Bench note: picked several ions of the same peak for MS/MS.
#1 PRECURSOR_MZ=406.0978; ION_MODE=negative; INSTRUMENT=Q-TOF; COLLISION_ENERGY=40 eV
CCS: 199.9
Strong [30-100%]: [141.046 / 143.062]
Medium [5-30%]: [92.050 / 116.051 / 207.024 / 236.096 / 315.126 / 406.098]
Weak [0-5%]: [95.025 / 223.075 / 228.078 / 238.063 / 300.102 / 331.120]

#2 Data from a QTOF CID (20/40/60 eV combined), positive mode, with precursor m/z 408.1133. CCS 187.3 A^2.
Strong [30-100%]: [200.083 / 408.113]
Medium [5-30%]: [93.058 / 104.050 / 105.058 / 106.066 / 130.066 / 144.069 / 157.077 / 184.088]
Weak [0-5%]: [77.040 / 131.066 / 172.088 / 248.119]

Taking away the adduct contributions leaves 407.1051 from 406.0978 as [M-H]-; 407.1060 from 408.1133 as [M+H]+.
formula: C20H17N5O3S
fragments: from the [M-H]- precursor, 143.062 C9H7N2-; 141.046 C9H5N2-; 95.025 C4H3N2O-; 92.050 C6H6N-
smiles: Cc1cc(Oc2ncccn2)ccc1NS(=O)(=O)c1cnn(-c2ccccc2)c1
